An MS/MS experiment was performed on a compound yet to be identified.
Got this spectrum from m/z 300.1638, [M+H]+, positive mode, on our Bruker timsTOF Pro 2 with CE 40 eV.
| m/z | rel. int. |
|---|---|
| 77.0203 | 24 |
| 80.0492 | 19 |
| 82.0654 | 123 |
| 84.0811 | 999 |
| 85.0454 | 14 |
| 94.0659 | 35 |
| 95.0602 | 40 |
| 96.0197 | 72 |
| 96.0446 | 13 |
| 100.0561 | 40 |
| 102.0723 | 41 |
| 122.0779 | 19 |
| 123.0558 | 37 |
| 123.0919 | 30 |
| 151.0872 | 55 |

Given [M+H]+, one obtains M = 300.1638 - 1.0073 = 299.1565 Da.
Mass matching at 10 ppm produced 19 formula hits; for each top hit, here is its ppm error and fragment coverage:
C13H19F2N5O +2.5 ppm, 100%
C16H18FN5 +6.4 ppm, 93%
C12H21N5O4 -9.5 ppm, 94%
m/z 102.0723 fits C5H9FN+ from C13H19F2N5O but has no sub-formula in C12H21N5O4.
The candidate C13H19F2N5O wins on explained fragment intensity; error +2.5 ppm, RDBE 6.
Assign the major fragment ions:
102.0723 C5H9FN+, loss of C8H11FN4O
100.0561 C5H7FN+, loss of C8H13FN4O
96.0197 C3H2N3O+, loss of C10H18F2N2
84.0811 C5H10N+, loss of C8H10F2N4O; tetrahydropyridinium (piperidine type)
82.0654 C5H8N+, loss of C8H12F2N4O
Rough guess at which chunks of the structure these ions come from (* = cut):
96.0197 *C(=O)c1cnnn1*
84.0811 *C1CCNCC1
82.0654 *C1CCNCC1
The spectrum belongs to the C13H19F2N5O compound C(CNC(=O)c1cnnn1C1CCNCC1)C1CC1(F)F.
Chiral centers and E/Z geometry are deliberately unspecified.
